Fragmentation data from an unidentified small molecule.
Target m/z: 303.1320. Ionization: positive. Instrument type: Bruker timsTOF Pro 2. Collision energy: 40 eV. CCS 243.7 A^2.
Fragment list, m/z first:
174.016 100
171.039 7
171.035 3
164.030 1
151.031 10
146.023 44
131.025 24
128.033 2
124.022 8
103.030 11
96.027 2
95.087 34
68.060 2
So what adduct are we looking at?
[M+H]+
Molecular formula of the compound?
C14H17F3N2O2
2D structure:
C(F)(F)(F)c1ncccc1C(=O)NCC(O)C1CCCC1
